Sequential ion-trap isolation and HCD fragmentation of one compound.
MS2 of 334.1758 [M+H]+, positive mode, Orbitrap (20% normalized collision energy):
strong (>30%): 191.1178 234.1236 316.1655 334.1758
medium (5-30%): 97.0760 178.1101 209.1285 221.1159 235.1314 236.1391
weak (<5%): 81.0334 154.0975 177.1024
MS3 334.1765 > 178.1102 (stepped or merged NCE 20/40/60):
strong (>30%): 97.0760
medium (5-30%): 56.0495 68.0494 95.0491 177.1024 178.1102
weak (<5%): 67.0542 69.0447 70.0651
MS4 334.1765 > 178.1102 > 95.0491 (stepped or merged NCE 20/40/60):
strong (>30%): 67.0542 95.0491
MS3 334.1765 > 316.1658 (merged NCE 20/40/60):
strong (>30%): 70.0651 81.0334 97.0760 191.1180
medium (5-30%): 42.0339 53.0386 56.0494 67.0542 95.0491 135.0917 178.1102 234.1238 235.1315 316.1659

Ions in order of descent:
C17H24N3O4+ -(C7H10NO3)-> C10H14N2O+ -(C4H7N2)-> C6H7O+
C17H24N3O4+ -(H2O)-> C17H22N3O3+
FORMULA: C17H23N3O4
SMILES: O=C(CN1CCN(CC(O)c2ccco2)CC1)NCc1ccco1
